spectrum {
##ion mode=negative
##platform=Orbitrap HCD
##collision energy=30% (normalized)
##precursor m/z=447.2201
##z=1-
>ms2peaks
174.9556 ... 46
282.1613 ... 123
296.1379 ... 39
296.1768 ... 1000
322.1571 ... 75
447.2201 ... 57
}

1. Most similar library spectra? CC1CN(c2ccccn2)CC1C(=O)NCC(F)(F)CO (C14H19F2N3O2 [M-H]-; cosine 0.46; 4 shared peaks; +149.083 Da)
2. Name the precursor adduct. [M-H]-
3. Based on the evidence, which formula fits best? C26H29FN4O2
4. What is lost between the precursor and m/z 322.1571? C7H8FN
5. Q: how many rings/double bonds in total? 14
6. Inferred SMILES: CC(C)c1nc2c(c(=O)n1CC(=O)NCc1ccc(F)cc1)CCN(Cc1ccccc1)C2
